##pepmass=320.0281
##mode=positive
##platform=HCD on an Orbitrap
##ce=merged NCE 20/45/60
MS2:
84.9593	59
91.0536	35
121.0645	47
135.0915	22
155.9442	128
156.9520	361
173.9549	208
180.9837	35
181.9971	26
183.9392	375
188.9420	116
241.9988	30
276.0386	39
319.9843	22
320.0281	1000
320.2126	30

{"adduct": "[M+H]+", "formula": "C15H14BrNO2", "precursor_ion": "C15H15BrNO2+", "diagnostic_ions": "91.0536 = benzyl/tropylium", "smiles": "c1c(CC)ccc(C)c1OC(=O)c1cncc(Br)c1"}
